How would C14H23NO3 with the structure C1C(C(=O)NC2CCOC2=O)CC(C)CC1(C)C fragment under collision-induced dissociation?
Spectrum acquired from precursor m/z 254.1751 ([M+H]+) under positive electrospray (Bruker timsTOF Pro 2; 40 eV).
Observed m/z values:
mz: [69.070,74.060,83.085,125.133]
h: [1000,33,475,86]
annotation: ["C5H9+","C3H8NO+","C6H11+","C9H17+"]
